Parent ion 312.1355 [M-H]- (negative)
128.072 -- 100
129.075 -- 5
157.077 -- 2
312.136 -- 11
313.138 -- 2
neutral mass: 313.1426
formula: C17H19N3O3
precursor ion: C17H18N3O3-
fragments: 128.072 C6H10NO2-
smiles: CC1(C(=O)O)CCN(C(=O)Cc2ccc(-n3cccn3)cc2)C1
instrument: Bruker timsTOF Pro 2
collision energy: stepped 20/40/60 eV
ccs: 180.1
